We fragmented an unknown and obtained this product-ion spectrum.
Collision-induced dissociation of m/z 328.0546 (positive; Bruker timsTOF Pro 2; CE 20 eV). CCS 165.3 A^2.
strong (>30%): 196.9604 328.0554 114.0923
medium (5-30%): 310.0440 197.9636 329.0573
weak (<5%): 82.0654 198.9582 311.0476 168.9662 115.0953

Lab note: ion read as [M+H]+, so M = 328.0546 - 1.0073 = 327.0473 Da.
Allowing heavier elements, C14H18BrNO3 fits at +1.0 ppm (RDBE 6).
Interpretation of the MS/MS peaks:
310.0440 C14H17BrNO2+, loss of water (H2O)
196.9604 C8H6BrO+, loss of C6H13NO2
114.0923 C6H12NO+, loss of C8H7BrO2
For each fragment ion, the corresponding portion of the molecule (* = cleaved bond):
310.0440 *CC1CC(OC)CN1C(=O)c1cc(Br)ccc1C
196.9604 *C(=O)c1cc(Br)ccc1C
114.0923 *CC1CC(OC)CN1*
With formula C14H18BrNO3, the structure that explains the spectrum is COC1CC(CO)N(C(=O)c2cc(Br)ccc2C)C1.
